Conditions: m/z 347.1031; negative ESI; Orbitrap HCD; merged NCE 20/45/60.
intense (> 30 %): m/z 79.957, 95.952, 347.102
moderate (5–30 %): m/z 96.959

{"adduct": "[M-H]-", "candidate_formulas": "C12H20N4O6S (+0.1 ppm), C16H20F3O3P (+0.5 ppm), C12H17F5N2O4 (-1.4 ppm), C20H22ClFS (-3.2 ppm), C14H22Cl2N4O2 (-4.6 ppm); 49 CHNOPSFCl formulas within 5 ppm", "formula": "C12H20N4O6S", "fragments": "96.959 HO4S-; 95.952 O4S-; 79.957 O3S-", "smiles": "O=C(NC1CCNCC1)C1CCC2CN1C(=O)N2OS(=O)(=O)O", "name": "Relebactam"}
